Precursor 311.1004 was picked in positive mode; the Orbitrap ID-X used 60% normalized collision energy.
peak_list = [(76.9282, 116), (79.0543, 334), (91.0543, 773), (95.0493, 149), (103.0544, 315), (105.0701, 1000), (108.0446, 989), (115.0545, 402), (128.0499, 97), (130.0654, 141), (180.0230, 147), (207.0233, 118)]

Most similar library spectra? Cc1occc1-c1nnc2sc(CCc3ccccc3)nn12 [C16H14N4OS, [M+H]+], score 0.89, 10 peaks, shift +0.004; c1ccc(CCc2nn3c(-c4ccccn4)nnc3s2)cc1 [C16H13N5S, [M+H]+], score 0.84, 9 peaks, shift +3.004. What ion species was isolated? [M+H]+. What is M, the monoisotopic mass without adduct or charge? 310.0929. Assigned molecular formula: C15H13F3N2O2. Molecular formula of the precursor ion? C15H14F3N2O2+. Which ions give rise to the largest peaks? 108.0446 C6H6NO+, 91.0543 C7H7+, 79.0543 C6H7+.
